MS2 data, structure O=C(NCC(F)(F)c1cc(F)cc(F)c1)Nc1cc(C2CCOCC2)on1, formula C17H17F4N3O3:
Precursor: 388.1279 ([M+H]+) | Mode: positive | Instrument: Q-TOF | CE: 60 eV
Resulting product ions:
- minor [up to 5%]: 80.051	81.071	107.030
- moderate [5 to 30%]: 77.040	79.056	83.050	97.040	111.056	134.041	145.027	152.031	153.039	169.098	195.077
- major [over 30%]: 127.036	154.047
CCS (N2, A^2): 194.8
